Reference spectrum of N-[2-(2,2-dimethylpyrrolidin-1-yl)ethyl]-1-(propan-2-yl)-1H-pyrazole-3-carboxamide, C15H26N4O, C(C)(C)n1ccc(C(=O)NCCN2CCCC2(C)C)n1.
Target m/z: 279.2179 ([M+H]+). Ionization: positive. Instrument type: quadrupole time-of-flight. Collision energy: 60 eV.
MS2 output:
94.0400 / 999 C4H4N3+; 95.0240 / 794 C4H3N2O+; 136.0872 / 165 C7H10N3+; 138.0664 / 135 C6H8N3O+; 137.0715 / 47 C7H9N2O+; 180.1137 / 32 C9H14N3O+
